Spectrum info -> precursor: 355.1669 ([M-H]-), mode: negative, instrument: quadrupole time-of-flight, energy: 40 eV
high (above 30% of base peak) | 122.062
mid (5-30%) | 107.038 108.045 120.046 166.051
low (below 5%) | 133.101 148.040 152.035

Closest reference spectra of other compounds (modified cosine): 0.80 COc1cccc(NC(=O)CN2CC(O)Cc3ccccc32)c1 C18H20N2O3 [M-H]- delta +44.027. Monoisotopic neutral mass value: 356.1736. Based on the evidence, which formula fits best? C20H24N2O4. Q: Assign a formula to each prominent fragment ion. 166.051 C8H8NO3-; 152.035 C7H6NO3-; 148.040 C8H6NO2-; 122.062 C7H8NO-; 120.046 C7H6NO-; 108.045 C6H6NO-; 107.038 C6H5NO-. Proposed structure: c1(C(=O)OCC(=O)NCCc2c(C)cc(C)cc2C)ccc(C)[nH]c1=O.
